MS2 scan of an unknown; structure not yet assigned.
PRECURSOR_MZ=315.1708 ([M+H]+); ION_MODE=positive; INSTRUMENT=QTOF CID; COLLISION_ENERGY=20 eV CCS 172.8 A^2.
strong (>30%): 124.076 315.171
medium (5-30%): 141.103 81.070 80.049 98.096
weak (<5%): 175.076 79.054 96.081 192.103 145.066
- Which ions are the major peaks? 141.103 C7H13N2O+; 124.076 C7H10NO+; 98.096 C6H12N+; 81.070 C6H9+; 80.049 C5H6N+
- Molecular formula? C18H22N2O3
- Putative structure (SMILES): O=C(NCC1(c2ccc3c(c2)OCO3)CC1)N1CC2CCC1C2
- Which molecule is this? N-{[1-(1,3-dioxaindan-5-yl)cyclopropyl]methyl}-2-azabicyclo[2.2.1]heptane-2-carboxamide
